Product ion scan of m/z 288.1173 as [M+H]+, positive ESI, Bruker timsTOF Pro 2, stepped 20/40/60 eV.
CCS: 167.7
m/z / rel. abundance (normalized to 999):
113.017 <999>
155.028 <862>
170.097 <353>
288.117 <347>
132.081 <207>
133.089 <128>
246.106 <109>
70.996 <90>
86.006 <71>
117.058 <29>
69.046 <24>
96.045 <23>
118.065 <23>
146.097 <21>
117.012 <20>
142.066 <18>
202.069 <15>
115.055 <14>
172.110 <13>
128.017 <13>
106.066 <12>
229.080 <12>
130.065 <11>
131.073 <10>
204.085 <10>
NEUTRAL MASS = 287.1092
NEUTRAL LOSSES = C2H2O (ketene) to 246.106
FORMULA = C15H17N3OS
SMILES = C(c1csc(NC(C)=O)n1)N1CCCc2ccccc21
